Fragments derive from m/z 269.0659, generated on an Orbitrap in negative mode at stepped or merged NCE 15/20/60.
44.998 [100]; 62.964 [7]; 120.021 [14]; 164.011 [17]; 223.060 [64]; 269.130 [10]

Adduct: [M+HCOO]-
Formula: C11H12O5
Fragments: 223.060 C11H11O5-; 164.011 C8H4O4-; 44.998 CHO2-
Class: Organoheterocyclic compounds > Benzopyrans > 2-benzopyrans
Smiles: COc1cc(O)c2c(c1)C(O)C(C)OC2=O
